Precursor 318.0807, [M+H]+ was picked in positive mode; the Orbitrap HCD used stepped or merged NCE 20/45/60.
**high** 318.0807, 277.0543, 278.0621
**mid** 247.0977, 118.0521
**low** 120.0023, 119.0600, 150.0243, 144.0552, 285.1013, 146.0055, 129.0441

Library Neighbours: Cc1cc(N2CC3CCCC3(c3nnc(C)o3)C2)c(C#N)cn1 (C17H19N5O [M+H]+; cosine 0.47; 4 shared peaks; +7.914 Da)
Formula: C17H11N5S
Fragments: 278.0621 C15H10N4S+; 277.0543 C15H9N4S+; 247.0977 C15H11N4+
Smiles: N#CCSc1nc2ccccc2c2nc(-c3ccccc3)nn12
